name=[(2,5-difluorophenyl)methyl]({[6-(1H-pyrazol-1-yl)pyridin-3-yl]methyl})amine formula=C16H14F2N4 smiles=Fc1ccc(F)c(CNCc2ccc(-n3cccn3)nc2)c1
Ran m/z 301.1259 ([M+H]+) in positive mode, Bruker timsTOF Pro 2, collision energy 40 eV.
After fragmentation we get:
78.0337:5[C5H4N+] 91.0545:5[C7H7+] 92.0497:64[C6H6N+] 117.0575:14 119.0606:5[C7H7N2+] 127.0358:21[C7H5F2+] 131.0609:5 132.0679:7 133.0765:8 145.0641:9[C8H7N3+] 146.0721:32[C8H8N3+] 156.0623:4[C8H8F2N+] 158.0717:4[C9H8N3+] 159.0794:12[C9H9N3+] 160.0875:100[C9H10N3+] 173.0827:7[C9H9N4+]
CCS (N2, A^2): 163.3
